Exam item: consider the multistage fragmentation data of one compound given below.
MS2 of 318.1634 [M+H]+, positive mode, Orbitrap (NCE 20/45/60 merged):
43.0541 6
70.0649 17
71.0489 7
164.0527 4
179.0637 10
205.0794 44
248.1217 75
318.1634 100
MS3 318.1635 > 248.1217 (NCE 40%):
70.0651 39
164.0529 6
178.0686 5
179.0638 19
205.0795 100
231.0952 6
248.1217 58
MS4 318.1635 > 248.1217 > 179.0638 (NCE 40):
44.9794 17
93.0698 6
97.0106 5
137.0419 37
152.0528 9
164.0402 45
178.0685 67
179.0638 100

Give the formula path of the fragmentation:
C17H24N3OS+ -(C4H6O)-> C13H18N3S+ -(C4H7N)-> C9H11N2S+
formula	C17H23N3OS
smiles	CCCC(=O)N1CCN(c2nc3cc(C)cc(C)c3s2)CC1
